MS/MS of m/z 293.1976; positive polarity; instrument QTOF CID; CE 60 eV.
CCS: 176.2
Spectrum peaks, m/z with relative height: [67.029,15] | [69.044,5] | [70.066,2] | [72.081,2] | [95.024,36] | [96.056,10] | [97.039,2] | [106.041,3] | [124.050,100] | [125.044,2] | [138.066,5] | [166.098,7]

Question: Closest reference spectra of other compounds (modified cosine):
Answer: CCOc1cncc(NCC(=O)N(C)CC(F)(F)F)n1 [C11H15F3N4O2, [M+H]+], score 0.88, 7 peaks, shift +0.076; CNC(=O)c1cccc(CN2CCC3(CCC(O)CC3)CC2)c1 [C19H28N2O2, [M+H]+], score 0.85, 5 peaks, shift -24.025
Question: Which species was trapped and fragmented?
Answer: [M+H]+
Question: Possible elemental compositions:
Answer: C15H24N4O2 (+1.4 ppm), C13H29N2O3P (-4.3 ppm), C14H28O6 (+5.9 ppm), C13H23F3N4 (+9.7 ppm); 10 CHNOPSFCl formulas within 10 ppm
Question: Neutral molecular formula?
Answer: C15H24N4O2
Question: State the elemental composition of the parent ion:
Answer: C15H25N4O2+
Question: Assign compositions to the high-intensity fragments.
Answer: 166.098 C8H12N3O+; 95.024 C4H3N2O+; 67.029 C3H3N2+
Question: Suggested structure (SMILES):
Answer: CCCN(CC(N)=O)c1cncc(OCC2CCCC2)n1
